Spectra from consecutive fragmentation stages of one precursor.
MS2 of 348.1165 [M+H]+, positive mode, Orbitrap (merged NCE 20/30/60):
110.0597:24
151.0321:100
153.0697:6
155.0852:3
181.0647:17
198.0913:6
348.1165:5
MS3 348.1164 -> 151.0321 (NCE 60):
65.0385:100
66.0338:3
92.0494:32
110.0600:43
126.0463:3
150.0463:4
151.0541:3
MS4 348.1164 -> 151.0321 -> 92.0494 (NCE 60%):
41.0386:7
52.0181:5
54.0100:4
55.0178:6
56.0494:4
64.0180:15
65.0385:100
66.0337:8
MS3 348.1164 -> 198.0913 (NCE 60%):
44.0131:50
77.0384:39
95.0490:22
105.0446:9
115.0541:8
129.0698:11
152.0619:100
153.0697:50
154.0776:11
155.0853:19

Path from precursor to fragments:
C20H18N3OS+ -(C13H11NO)-> C7H7N2S+ -(CHNS)-> C6H6N+
C20H18N3OS+ -(C7H6N2S)-> C13H12NO+
Q: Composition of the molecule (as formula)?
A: C20H17N3OS
Q: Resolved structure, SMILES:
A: n1ccc(C)cc1NC(=S)NC(=O)c1ccc(-c2ccccc2)cc1
